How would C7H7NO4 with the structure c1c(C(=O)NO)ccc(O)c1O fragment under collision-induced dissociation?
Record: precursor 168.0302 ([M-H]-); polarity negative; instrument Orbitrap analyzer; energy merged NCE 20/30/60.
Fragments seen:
41.003 138
41.998 383 CNO-
108.021 702 C6H4O2-
122.024 234 C6H4NO2-
125.024 124
150.019 999 C7H4NO3-
151.027 677 C7H5NO3-
168.030 329 C7H6NO4-
